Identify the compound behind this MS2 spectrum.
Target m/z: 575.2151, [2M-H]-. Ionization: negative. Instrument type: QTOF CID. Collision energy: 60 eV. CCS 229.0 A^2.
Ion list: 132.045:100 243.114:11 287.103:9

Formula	C15H16N2O4
Smiles	Cc1ccc2oc(C(=O)N3CCCC(C(=O)O)C3)cc2n1
